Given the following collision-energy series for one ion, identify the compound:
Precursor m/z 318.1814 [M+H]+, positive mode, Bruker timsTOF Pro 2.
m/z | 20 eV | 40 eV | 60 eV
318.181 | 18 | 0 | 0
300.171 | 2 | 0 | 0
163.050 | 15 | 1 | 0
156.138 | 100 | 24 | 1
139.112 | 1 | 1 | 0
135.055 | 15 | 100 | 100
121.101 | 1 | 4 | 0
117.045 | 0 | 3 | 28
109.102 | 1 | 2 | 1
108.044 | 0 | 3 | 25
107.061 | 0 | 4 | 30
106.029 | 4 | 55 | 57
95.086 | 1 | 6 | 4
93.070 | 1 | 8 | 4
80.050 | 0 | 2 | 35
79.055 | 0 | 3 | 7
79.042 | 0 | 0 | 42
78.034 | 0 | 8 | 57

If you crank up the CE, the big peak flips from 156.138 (C9H18NO+) to 135.055 (C7H7N2O+).
{"formula": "C17H23N3O3", "smiles": "O=C(NCC(=O)N1CCCC1C1CCOCC1)c1cccnc1"}
